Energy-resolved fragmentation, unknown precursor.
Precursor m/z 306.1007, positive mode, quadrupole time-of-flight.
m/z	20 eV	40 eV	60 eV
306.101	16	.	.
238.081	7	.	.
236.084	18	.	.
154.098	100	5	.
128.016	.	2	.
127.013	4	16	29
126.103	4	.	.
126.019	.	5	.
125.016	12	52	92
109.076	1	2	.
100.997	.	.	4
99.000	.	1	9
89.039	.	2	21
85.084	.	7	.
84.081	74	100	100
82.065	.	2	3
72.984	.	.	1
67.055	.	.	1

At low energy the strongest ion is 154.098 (C7H12N3O+), but at high energy 84.081 (C5H10N+) outgrows it.
Q: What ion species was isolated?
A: [M+H]+
Q: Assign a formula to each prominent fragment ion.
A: 236.084 C13H15ClNO+, 154.098 C7H12N3O+, 125.016 C7H6Cl+, 89.039 C7H5+, 84.081 C5H10N+
Q: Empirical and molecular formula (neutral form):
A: C15H16ClN3O2
Q: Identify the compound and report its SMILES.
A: O=C(Cc1cccc(Cl)c1)N1CCCCC1c1ncon1
